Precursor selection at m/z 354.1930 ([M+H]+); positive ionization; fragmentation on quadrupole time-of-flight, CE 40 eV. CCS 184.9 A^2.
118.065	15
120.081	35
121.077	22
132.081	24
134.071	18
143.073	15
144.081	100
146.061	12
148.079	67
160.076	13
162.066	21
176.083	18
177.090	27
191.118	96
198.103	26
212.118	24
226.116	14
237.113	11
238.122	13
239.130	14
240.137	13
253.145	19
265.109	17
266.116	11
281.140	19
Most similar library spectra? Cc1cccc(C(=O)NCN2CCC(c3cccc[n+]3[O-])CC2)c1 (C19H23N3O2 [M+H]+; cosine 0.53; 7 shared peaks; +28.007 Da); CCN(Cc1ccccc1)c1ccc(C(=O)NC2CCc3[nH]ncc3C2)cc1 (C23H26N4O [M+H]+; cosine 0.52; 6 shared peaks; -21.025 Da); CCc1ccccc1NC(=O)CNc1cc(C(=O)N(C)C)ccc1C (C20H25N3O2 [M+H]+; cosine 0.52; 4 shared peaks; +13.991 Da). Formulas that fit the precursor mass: C19H23N5O2 (+1.6 ppm), C14H23F4N5O (+5.2 ppm), C16H29F2NO3S (+6.0 ppm), C14H21F2N9 (-8.7 ppm), C24H23N3 (-9.8 ppm); 35 CHNOPSFCl formulas within 10 ppm. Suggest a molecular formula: C19H23N5O2. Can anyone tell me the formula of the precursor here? C19H24N5O2+. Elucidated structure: Cc1ccc(C(=O)N(C)C)cc1NCc1cc(-c2cnn(C)c2C)no1.
